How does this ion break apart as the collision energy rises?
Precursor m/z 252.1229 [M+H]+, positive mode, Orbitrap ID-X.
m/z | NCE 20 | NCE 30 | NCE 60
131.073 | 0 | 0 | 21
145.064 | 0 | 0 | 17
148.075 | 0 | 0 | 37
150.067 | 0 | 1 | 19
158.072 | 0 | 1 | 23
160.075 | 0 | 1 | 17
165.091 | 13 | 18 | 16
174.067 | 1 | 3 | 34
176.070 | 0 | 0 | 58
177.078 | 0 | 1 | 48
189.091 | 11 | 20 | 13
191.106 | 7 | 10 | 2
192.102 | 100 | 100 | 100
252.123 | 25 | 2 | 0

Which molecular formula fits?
C13H17NO4
Can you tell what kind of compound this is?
Organoheterocyclic compounds > Tetrahydroisoquinolines
Deduced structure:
COc1cc2c(cc1OC)C(CC(=O)O)NCC2
